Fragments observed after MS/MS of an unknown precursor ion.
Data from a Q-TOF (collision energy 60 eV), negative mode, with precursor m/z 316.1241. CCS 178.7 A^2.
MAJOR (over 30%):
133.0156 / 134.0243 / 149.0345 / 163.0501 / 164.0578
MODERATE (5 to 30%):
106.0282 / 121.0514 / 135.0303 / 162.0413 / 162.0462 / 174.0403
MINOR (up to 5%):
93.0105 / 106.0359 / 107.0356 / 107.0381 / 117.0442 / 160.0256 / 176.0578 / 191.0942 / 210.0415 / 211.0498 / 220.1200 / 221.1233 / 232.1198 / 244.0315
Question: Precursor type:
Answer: [M-H]-
Question: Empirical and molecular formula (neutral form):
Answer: C15H19N5OS
Question: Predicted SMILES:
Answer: CN(Cc1cccs1)c1nc2c(cnn2C(C)(C)C)c(=O)[nH]1
Question: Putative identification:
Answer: 1-tert-butyl-6-{methyl[(thiophen-2-yl)methyl]amino}-1H,4H,5H-pyrazolo[3,4-d]pyrimidin-4-one
